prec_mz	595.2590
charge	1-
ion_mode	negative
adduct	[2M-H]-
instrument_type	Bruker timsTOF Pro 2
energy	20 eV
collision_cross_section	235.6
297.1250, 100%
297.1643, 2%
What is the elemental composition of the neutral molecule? C17H18N2O3. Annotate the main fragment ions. 297.1250 C17H17N2O3-.
